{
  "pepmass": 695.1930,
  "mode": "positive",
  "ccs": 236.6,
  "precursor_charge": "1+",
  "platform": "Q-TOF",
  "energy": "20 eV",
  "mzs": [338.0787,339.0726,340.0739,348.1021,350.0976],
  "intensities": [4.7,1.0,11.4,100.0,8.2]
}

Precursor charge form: [2M+H]+. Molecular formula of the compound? C16H17N3O4S.
